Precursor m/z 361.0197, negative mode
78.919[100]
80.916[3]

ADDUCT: [M-H]-
FORMULA: C16H15BrN2O3
SMILES: Cn1cc(Br)cc1C(=O)N1Cc2ccccc2CC1C(=O)O
INSTRUMENT: Bruker timsTOF Pro 2
COLLISION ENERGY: 60 eV
CCS: 177.7
